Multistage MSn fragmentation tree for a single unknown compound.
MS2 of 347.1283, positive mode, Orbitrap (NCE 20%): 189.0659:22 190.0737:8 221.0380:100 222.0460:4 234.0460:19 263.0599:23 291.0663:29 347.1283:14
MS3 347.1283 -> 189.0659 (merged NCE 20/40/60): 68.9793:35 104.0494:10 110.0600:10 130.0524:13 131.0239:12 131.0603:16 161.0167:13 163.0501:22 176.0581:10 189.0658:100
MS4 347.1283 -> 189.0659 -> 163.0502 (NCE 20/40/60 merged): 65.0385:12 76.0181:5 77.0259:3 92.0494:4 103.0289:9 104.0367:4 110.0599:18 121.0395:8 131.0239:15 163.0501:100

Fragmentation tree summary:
C15H19N6O2S+ -(C5H10N4S)-> C10H9N2O2+ -(C2H2)-> C8H7N2O2+
ADDUCT: [M+H]+
FORMULA: C15H18N6O2S
SMILES: COC(=O)c1cccn2cc(CSc3nnnn3C(C)(C)C)nc12
